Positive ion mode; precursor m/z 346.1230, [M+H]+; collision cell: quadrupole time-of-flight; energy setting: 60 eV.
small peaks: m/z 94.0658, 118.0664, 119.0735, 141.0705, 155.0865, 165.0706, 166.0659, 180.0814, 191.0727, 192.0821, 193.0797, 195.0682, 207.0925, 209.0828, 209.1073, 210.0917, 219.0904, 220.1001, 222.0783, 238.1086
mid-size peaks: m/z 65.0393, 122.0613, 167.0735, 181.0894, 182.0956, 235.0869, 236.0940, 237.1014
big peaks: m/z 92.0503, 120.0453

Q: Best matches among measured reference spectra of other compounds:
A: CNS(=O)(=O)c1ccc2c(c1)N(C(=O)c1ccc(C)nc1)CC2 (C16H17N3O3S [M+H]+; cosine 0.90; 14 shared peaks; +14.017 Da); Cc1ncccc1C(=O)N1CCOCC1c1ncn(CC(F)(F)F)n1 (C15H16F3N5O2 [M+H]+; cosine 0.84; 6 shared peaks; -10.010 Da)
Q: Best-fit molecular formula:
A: C17H19N3O3S
Q: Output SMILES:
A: Cc1ccc(C(=O)N2CCc3ccc(S(=O)(=O)N(C)C)cc32)cn1
